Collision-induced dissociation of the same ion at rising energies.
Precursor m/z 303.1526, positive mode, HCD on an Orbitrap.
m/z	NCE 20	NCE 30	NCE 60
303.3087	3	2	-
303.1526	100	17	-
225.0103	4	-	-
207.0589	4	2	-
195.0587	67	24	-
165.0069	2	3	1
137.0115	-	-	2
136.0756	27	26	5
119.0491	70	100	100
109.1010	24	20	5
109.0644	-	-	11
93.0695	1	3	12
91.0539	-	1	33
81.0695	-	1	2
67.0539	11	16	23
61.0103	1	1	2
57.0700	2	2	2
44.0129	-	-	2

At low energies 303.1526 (C17H23N2OS+) dominates the spectrum; 119.0491 (C8H7O+) does so at high energies.
{"adduct": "[M+H]+", "fragments": "195.0587 C9H11N2OS+; 136.0756 C8H10NO+; 119.0491 C8H7O+; 109.1010 C8H13+; 93.0695 C7H9+; 91.0539 C7H7+; 67.0539 C5H7+", "formula": "C17H22N2OS", "name": "N-({[2-(1-cyclohexen-1-yl)ethyl]amino}carbonothioyl)-2-methylbenzamide", "smiles": "Cc1ccccc1C(=O)NC(=S)NCCC1=CCCCC1"}
